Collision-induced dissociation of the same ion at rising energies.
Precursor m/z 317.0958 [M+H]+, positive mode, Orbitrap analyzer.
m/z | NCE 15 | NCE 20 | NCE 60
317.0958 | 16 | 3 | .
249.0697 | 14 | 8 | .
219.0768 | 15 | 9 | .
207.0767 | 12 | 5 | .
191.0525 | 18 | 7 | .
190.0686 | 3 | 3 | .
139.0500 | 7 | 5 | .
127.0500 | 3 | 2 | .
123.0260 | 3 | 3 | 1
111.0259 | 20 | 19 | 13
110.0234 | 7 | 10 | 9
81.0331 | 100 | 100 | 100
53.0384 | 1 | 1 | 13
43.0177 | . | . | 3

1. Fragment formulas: 249.0697 C12H13N2O2S+; 219.0768 C11H11N2O3+; 207.0767 C10H11N2O3+; 191.0525 C11H11OS+; 111.0259 C6H7S+; 81.0331 C5H5O+; 53.0384 C4H5+
2. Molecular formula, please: C16H16N2O3S
3. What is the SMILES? Cc1oncc1C(=O)N(CCc1cccs1)Cc1ccoc1
